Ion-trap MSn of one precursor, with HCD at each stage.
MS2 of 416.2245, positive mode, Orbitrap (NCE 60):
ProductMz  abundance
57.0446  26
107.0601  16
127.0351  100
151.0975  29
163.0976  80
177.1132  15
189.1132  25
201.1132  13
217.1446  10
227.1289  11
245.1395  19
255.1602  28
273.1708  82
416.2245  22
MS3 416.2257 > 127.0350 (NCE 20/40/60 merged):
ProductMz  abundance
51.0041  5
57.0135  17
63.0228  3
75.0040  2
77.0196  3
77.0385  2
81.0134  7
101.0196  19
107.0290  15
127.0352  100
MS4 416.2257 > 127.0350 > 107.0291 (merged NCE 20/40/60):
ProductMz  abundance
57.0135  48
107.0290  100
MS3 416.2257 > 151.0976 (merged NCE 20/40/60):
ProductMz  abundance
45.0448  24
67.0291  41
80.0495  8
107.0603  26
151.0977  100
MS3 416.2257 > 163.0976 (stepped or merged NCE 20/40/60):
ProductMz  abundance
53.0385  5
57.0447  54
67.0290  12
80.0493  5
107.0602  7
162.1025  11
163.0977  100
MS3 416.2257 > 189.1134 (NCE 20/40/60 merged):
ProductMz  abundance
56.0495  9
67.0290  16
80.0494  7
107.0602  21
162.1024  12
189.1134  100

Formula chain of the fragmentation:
C22H28F2N5O+ -(C15H23N5O)-> C7H5F2+ -(FH)-> C7H4F+
C22H28F2N5O+ -(C15H17F2NO)-> C7H11N4+
C22H28F2N5O+ -(C14H17F2NO)-> C8H11N4+
C22H28F2N5O+ -(C12H15F2NO)-> C10H13N4+
Ion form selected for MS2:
[M+H]+
Provide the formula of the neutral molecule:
C22H27F2N5O
Annotation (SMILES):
O=C(CCC1CCN(c2cc(NC3CC3)ncn2)CC1)NCc1cc(F)ccc1F
Any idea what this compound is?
3-{1-[6-(CYCLOPROPYLAMINO)PYRIMIDIN-4-YL]PIPERIDIN-4-YL}-N-[(2,5-DIFLUOROPHENYL)METHYL]PROPANAMIDE
